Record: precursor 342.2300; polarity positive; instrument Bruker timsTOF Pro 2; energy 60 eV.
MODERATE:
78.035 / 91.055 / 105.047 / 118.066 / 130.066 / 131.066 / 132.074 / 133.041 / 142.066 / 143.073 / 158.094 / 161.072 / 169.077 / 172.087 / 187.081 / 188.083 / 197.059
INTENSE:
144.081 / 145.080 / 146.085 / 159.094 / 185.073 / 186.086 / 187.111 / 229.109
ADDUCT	[M+H]+
FORMULA	C19H27N5O
GROUPS	urea; pyridine; pyrazole
SMILES	Cc1cc(C)n(-c2ccc(CNC(=O)N(C)CC3CCCC3)cn2)n1
